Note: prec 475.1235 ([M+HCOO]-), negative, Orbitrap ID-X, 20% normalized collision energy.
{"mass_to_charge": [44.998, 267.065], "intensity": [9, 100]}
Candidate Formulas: C20H24F2O6S (-2.0 ppm), C22H22O9 (-2.5 ppm), C10H20ClF5N8O3 (-3.3 ppm), C26H22O4S (+3.3 ppm); 124 CHNOPSFCl formulas within 5 ppm
Formula: C22H22O9
Precursor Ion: C23H23O11-
Class: Isoflavonoids / Isoflavonoid O-glycosides
Np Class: Shikimates and Phenylpropanoids; Isoflavonoids; Isoflavones
Smiles: COc1ccc(-c2coc3cc(OC4OC(CO)C(O)C(O)C4O)ccc3c2=O)cc1
Name: Ononin
Main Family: Fabaceae
